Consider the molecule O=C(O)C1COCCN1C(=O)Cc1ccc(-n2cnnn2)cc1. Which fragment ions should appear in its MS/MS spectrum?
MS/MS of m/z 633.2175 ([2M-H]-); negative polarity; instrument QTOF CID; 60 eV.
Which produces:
129.0455/13%  130.0509/100%(C5H8NO3-)  157.0406/26%  174.0433/7%  185.0469/6%(C9H5N4O-)
244.1100/4%
CCS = 242.3
